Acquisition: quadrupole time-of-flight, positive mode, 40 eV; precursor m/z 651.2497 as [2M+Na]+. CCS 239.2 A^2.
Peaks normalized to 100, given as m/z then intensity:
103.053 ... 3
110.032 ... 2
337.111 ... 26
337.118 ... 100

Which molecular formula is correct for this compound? C14H22N2O4S
Annotation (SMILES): Cc1occc1C(=O)N1CCCCC1CCNS(C)(=O)=O
